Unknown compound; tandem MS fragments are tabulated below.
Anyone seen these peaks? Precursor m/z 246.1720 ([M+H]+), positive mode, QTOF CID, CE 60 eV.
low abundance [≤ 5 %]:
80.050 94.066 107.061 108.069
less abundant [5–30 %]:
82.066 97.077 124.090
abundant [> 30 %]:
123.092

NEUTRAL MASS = 245.1640
PRECURSOR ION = C13H20N5+
FRAGMENTS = 123.092 C7H11N2+; 97.077 C5H9N2+; 80.050 C5H6N+
FORMULA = C13H19N5
RDBE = 7
GROUPS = aniline nitrogen; pyrazole
SMILES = Cc1cnc(C)c(NCc2c(C)nn(C)c2C)n1
NAME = 3,6-dimethyl-N-[(1,3,5-trimethyl-1H-pyrazol-4-yl)methyl]pyrazin-2-amine
